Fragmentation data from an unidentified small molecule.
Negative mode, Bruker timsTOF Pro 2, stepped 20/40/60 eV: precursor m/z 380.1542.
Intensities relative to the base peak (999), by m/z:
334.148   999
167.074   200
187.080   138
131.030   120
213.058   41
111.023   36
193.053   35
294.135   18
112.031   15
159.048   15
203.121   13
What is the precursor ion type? [M+HCOO]-. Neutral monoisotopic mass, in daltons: 335.1558. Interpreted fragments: 334.148 C16H18F2N5O-; 187.080 C7H9F2N4-; 167.074 C7H8FN4-. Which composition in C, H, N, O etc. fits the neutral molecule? C16H19F2N5O. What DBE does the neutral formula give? 9. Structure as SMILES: Cc1cccc(CNC(=O)CN2CCn3c(nnc3C(F)F)C2)c1.
